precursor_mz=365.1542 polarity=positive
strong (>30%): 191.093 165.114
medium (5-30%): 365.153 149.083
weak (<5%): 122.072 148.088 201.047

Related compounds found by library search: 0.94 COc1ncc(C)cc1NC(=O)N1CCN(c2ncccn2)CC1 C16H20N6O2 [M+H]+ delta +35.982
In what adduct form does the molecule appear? [M+H]+
Formula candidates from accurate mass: C18H22ClFN4O (+0.8 ppm), C18H30ClFS2 (+2.1 ppm), C16H18F2N6O2 (+2.7 ppm), C21H18F2N4 (-8.3 ppm); 88 CHNOPSFCl formulas within 10 ppm
Which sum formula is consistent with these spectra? C16H18F2N6O2
Product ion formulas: 191.093 C9H11N4O+, 165.114 C8H13N4+, 122.072 C6H8N3+
Which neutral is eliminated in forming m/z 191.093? C7H8F2N2O
Assigned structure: O=C(Nc1cccnc1OCC(F)F)N1CCN(c2ncccn2)CC1
Which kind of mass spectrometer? Bruker timsTOF Pro 2
Collision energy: 20 eV
CCS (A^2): 169.3
